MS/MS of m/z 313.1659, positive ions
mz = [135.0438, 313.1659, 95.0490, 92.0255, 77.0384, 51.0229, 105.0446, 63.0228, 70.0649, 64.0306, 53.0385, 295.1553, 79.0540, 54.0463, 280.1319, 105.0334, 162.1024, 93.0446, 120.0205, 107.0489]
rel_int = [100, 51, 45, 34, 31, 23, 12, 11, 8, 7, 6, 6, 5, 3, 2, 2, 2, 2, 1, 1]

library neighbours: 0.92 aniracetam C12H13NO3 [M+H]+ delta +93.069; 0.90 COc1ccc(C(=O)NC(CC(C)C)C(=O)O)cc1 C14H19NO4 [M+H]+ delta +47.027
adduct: [M+H]+
neutral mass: 312.1586
formula: C17H20N4O2
fragments: 135.0438 C8H7O2+; 105.0446 C6H5N2+; 95.0490 C6H7O+; 92.0255 C6H4O+; 77.0384 C6H5+; 70.0649 C4H8N+; 63.0228 C5H3+; 51.0229 C4H3+
diagnostic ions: 135.0438 = methylenedioxybenzyl or methoxybenzoyl, 77.0384 = phenyl, 70.0649 = pyrrolinium (proline/pyrrolidine immonium)
smiles: COc1ccccc1C(=O)NCc1nccc(N2CCCC2)n1
instrument: Orbitrap ID-X, MSn scans merged into one pseudo-MS2
collision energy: merged NCE 20/40/45/60
